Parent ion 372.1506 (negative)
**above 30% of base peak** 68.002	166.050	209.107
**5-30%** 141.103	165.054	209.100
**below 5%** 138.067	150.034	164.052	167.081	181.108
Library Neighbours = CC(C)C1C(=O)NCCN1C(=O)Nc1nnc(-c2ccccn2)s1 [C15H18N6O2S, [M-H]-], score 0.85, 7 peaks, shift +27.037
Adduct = [M-H]-
Candidate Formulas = C18H23N5O2S (+1.7 ppm), C15H22ClF2N7 (-3.9 ppm), C12H26Cl2FN7O (+5.0 ppm), C15H33ClNO3PS (-7.6 ppm); 76 CHNOPSFCl formulas within 10 ppm
Formula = C18H23N5O2S
Precursor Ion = C18H22N5O2S-
Rdbe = 10
Smiles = Cc1cc(C)cc(-c2nnc(NC(=O)N3CCNC(=O)C3C(C)C)s2)c1
Name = N-[5-(3,5-dimethylphenyl)-1,3,4-thiadiazol-2-yl]-3-oxo-2-(propan-2-yl)piperazine-1-carboxamide
Instrument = Bruker timsTOF Pro 2
Collision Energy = 60 eV
Ccs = 201.9
